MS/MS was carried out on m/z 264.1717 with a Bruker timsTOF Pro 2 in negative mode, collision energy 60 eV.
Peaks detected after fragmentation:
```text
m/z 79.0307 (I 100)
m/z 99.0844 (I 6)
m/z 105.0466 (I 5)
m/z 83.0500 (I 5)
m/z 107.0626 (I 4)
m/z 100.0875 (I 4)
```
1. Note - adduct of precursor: [M-H]-
2. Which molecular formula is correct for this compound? C14H23N3O2
3. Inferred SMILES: CCc1ncncc1C(=O)NCC(CC)(CC)CO
4. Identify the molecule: N-(2,2-diethyl-3-hydroxypropyl)-4-ethylpyrimidine-5-carboxamide
